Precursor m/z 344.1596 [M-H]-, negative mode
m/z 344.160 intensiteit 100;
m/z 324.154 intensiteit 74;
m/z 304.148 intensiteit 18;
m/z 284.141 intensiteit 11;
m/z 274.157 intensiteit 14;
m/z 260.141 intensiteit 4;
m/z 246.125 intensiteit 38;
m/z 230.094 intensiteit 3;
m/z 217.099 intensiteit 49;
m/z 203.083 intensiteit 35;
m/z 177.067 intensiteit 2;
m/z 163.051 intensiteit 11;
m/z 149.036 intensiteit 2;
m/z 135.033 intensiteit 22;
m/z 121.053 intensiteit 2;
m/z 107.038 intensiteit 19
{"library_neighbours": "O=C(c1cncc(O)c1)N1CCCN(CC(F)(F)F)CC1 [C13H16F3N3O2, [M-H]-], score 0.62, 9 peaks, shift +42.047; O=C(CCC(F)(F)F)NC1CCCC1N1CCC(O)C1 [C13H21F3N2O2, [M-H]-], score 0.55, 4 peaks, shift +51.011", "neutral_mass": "345.1664", "candidate_formulas": "C11H28N3O7P (+1.1 ppm), C16H22F3N3O2 (+1.3 ppm), C21H25ClFN (+2.7 ppm); 48 CHNOPSFCl formulas within 10 ppm", "formula": "C16H22F3N3O2", "neutral_losses": "FH (hydrogen fluoride) to 324.154", "smiles": "CCN(CC1CCN(C(=O)c2c[nH]c(=O)cc2C)C1)CC(F)(F)F", "instrument": "Bruker timsTOF Pro 2", "collision_energy": "40 eV", "ccs": "182.8"}
